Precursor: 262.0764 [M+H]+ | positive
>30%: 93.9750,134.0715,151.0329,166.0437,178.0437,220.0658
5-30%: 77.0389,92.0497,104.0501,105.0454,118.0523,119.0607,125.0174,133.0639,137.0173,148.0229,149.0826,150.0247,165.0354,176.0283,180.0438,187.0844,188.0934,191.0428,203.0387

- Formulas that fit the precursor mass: C11H11N5OS (+2.7 ppm), C8H9F2N5O3 (+6.8 ppm), C6H11F4N5S (+7.6 ppm); 26 CHNOPSFCl formulas within 10 ppm
- Elemental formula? C11H11N5OS
- Which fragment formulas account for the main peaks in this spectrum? 220.0658 C9H10N5S+; 178.0437 C8H8N3S+; 166.0437 C7H8N3S+; 151.0329 C7H7N2S+; 134.0715 C7H8N3+
- Top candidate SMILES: Cc1nc(CSc2nnc(C)c(C)c2C#N)no1
- MS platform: Bruker timsTOF Pro 2
- Which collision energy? 40 eV
- Collision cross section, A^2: 155.2
